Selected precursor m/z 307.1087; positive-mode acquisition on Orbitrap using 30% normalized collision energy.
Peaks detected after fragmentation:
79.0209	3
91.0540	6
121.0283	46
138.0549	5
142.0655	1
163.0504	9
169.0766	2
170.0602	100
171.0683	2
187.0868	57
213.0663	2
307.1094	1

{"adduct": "[M+H]+", "formula": "C18H14N2O3", "class": "Benzenoids > Naphthalenes > Naphthols and derivatives", "smiles": "O=C(NN=Cc1c(O)ccc2ccccc12)c1ccccc1O", "name": "HNASH"}
